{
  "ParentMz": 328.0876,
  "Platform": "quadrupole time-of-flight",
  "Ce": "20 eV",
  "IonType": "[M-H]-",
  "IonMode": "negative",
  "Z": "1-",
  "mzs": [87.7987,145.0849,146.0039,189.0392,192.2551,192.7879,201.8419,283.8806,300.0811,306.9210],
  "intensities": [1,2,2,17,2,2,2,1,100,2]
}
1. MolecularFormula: C15H15N5O2S
2. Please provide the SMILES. COc1ccc(-c2csc(CNC(=O)Cn3cnnn3)c2)cc1
